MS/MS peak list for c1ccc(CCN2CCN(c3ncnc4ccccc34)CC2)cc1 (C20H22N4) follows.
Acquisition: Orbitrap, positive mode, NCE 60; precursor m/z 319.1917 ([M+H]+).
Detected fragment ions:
172.0868 999
105.0697 352
131.0602 328
145.0759 240
44.0494 110
198.1024 94
227.1292 52
129.0445 49
84.0680 28
158.0711 25
189.1385 21
70.0649 21
